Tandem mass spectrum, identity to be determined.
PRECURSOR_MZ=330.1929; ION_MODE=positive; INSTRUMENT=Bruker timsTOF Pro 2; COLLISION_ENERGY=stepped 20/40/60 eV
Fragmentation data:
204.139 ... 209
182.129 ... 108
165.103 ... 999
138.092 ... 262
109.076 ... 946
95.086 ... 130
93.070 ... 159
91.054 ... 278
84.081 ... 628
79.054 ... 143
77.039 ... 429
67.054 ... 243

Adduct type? [M+H]+. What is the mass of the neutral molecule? 329.1852. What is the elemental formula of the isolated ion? C17H24N5O2+. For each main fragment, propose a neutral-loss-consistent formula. 165.103 C9H13N2O+, 109.076 C6H9N2+, 91.054 C7H7+, 84.081 C5H10N+, 77.039 C6H5+. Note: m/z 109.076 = C6H9N2+. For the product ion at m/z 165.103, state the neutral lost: C8H11N3O. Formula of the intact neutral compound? C17H23N5O2. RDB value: 9. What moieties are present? amide; alkyne. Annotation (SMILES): C#CCCC1(CCC(=O)NC2(c3noc(CC)n3)CCCC2)N=N1.
